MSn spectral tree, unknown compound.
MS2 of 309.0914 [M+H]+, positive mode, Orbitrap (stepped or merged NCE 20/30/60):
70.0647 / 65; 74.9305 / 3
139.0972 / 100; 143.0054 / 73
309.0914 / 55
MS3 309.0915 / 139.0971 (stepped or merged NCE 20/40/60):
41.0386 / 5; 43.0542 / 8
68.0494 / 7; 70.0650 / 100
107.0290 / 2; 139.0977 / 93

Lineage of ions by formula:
C14H15ClFN4O+, minus C8H4ClFO gives C6H11N4+
From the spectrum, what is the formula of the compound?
C14H14ClFN4O
Tentative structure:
O=C(Cc1c(F)cccc1Cl)N1CCC(n2nccn2)C1
